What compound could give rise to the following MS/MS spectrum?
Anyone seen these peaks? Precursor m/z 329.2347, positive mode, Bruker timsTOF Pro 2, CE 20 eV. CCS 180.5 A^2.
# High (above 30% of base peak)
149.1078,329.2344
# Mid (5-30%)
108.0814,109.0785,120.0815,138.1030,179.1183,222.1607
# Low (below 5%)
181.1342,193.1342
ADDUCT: [M+H]+
FORMULA: C19H28N4O
SMILES: O1CCCC(CNCCc2ccc(C)cn2)C1c1ccnn1CC
